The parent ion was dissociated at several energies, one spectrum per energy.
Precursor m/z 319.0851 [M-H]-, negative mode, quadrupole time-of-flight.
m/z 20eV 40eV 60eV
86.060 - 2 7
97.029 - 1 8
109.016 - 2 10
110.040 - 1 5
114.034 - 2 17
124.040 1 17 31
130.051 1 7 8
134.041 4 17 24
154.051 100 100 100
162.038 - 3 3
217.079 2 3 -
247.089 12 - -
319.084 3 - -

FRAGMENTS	124.040 C6H6NO2-
FORMULA	C14H13FN4O4
SMILES	O=C(O)C1COCCN1C(=O)c1cn(-c2ccc(F)cc2)nn1
